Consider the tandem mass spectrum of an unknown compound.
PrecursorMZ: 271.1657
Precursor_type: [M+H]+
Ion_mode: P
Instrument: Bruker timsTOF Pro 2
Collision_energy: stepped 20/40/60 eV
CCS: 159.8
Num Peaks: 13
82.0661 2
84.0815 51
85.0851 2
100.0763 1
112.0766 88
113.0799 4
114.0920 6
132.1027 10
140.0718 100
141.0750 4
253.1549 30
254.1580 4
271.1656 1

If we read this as [M+H]+, the neutral should be 271.1657 - 1.0073 = 270.1584 Da.
10 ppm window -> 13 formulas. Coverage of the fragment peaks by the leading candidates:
C13H22N2O4 +1.7 ppm, 95%
C11H24F2N2OS +2.5 ppm, 30%
C7H23N6O3P +5.5 ppm, 32%
C14H23FN2S +6.8 ppm, 19%
C11H19FN6O -7.5 ppm, 49%
Since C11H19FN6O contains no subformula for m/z 140.0718, and C13H22N2O4 yields C7H10NO2+, the latter is preferred.
Given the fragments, C13H22N2O4 is the most plausible formula (+1.7 ppm; RDBE 4).
Going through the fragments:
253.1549 C13H21N2O3+, loss of water (H2O)
140.0718 C7H10NO2+, loss of C6H13NO2
132.1027 C6H14NO2+, loss of C7H9NO2
114.0920 C6H12NO+, loss of C7H11NO3
112.0766 C6H10NO+, loss of C7H13NO3
84.0815 C5H10N+, loss of C8H13NO4; tetrahydropyridinium (piperidine type)
Structural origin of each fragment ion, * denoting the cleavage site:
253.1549 *CC1CC(OC)CN1C(=O)CN1CCCCC1=O
140.0718 *C(=O)CN1CCCCC1=O
132.1027 *N1CC(OC)CC1CO
114.0920 *CN1CCCCC1=O
Structure: COC1CC(CO)N(C(=O)CN2CCCCC2=O)C1 (C13H22N2O4).
